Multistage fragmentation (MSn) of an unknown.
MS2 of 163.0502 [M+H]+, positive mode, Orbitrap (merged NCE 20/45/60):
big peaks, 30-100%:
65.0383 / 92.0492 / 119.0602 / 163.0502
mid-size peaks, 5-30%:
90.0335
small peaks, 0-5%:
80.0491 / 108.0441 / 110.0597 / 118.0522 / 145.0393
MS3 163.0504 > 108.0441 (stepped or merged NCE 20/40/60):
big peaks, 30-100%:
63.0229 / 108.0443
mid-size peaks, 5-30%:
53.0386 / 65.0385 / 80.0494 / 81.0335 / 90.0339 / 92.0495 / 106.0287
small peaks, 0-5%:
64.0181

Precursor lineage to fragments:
C8H7N2O2+ -(C2HNO)-> C6H6NO+
formula: C8H6N2O2
smiles: O=C(O)c1ccc2[nH]ncc2c1
name: 1H-indazole-5-carboxylic Acid
